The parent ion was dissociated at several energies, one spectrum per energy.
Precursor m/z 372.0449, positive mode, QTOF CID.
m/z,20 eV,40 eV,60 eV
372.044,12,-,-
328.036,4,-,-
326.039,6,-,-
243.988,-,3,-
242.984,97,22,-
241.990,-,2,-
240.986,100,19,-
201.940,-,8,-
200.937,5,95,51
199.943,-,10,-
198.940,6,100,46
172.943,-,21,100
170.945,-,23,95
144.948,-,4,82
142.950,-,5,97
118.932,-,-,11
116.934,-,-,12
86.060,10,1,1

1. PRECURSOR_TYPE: [M+H]+
2. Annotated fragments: 240.986 C10H10BrO2+; 198.940 C7H4BrO2+; 170.945 C6H4BrO+; 142.950 C5H4Br+; 86.060 C4H8NO+
3. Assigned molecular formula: C15H18BrNO5
4. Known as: 4-[3-bromo-5-(propan-2-yloxy)benzoyl]morpholine-3-carboxylic acid
5. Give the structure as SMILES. CC(C)Oc1cc(Br)cc(C(=O)N2CCOCC2C(=O)O)c1
